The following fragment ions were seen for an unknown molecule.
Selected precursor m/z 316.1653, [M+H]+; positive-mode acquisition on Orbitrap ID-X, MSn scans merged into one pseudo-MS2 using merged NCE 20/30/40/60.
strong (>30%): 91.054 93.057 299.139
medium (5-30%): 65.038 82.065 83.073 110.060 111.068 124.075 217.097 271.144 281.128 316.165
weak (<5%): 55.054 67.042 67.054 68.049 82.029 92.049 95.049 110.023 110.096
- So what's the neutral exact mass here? 315.1583
- Precursor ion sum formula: C17H22N3O3+
- What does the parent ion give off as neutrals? H3N (ammonia) to 299.139, CH3NO (formamide (or NH3 + CO)) to 271.144
- So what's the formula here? C17H21N3O3
- Substructures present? amide; imide; tertiary amine; benzene ring; piperidine
- Structure, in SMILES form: O=C1CC(N2CCC(C(N)=O)CC2)C(=O)N1Cc1ccccc1
- Compound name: 1-(1-benzyl-2,5-dioxopyrrolidin-3-yl)piperidine-4-carboxamide
